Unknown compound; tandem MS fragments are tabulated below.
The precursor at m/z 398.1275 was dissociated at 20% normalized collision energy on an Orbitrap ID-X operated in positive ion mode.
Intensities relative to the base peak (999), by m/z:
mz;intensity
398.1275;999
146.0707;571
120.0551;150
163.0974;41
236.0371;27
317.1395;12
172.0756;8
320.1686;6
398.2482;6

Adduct [M+H]+ -> M = 398.1275 - 1.0073 = 397.1202 Da
Elemental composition C19H19N5O3S (-1.6 ppm, RDBE 13), picked from 76 formulas within 5 ppm.
Top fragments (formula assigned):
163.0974 C8H11N4+, loss of C11H9NO3S
146.0707 C8H8N3+, loss of C11H12N2O3S
120.0551 C6H6N3+, loss of C13H14N2O3S
Explained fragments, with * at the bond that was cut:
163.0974 *NC(C)c1nnc2ccccn12
146.0707 *C(C)c1nnc2ccccn12
120.0551 *c1nnc2ccccn12
This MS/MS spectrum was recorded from CC(NS(=O)(=O)c1cc2c3c(c1)CC(=O)N3CCC2)c1nnc2ccccn12, which has the formula C19H19N5O3S.
